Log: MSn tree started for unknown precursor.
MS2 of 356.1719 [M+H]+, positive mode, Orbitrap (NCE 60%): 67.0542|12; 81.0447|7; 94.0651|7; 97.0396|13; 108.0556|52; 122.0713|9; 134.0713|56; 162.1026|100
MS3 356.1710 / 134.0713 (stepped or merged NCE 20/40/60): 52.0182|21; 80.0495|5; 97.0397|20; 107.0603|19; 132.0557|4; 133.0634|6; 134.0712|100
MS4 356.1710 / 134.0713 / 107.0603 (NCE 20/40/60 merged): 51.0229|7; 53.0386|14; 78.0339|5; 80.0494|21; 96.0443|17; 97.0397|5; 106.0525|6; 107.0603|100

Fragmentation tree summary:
C18H22N5O3+, minus C11H14N2O3 gives C7H8N3+, minus CHN gives C6H7N2+
formula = C18H21N5O3
smiles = COC(=O)Nc1ccc(NC(=O)C2CCCN(c3cnccn3)C2)cc1
